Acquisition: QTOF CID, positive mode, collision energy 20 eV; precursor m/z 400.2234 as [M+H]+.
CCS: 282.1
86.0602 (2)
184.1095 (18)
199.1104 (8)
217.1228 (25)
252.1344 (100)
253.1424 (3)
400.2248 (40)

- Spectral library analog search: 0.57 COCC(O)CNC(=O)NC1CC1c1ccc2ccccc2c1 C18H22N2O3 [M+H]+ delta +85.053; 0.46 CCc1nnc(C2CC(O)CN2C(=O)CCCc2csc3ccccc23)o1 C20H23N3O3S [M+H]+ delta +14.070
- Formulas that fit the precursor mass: C22H29N3O4 (+0.8 ppm), C15H35ClN5O3P (-1.2 ppm), C18H35ClFNO5 (-6.7 ppm), C10H26F5N9O2 (+7.9 ppm), C18H31FN5O2P (-9.6 ppm); 64 CHNOPSFCl formulas within 10 ppm
- Predicted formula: C22H29N3O4
- Give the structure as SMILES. CCc1nnc(C2CC(O)CN2C(=O)CCCOc2ccc3c(c2)CCCC3)o1
